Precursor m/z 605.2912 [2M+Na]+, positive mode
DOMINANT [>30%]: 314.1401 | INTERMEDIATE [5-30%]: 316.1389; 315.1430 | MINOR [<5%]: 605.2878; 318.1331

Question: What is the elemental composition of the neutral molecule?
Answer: C13H25NO4S
Question: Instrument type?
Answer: Bruker timsTOF Pro 2
Question: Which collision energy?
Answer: 20 eV
Question: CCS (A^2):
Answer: 237.9
